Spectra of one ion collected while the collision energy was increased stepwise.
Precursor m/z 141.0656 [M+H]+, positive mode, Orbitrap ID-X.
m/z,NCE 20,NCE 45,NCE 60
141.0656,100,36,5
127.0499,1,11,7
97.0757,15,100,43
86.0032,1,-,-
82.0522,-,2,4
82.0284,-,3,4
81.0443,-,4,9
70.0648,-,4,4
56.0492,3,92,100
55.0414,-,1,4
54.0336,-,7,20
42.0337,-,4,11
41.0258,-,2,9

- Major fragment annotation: 127.0499 C5H7N2O2+; 97.0757 C5H9N2+
- Which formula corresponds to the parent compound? C6H8N2O2
- Structural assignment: Cc1ncc(C(=O)O)n1C
